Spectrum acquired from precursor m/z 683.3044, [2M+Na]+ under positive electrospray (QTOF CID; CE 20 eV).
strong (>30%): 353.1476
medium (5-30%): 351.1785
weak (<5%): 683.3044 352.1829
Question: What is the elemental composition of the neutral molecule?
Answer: C18H22N2O4
Question: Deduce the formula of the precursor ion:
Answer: C36H44N4NaO8+
Question: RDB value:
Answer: 9
